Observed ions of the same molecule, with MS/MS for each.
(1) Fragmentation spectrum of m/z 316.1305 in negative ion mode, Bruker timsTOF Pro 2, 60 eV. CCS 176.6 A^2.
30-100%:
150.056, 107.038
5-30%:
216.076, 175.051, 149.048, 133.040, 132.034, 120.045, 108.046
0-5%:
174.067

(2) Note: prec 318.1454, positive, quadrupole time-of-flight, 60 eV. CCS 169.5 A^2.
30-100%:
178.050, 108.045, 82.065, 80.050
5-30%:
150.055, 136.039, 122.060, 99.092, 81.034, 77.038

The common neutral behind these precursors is 317.1378 from 316.1305 as [M-H]-; 317.1381 from 318.1454 as [M+H]+.
{"formula": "C16H19N3O4", "fragments": "from the [M-H]- precursor, 175.051 C9H7N2O2-; 150.056 C8H8NO2-; 133.040 C7H5N2O-; 108.046 C6H6NO-; 107.038 C6H5NO-", "smiles": "C1(=O)CC2CCC(CN1)N2C(=O)c1cc(NC(C)=O)ccc1O"}
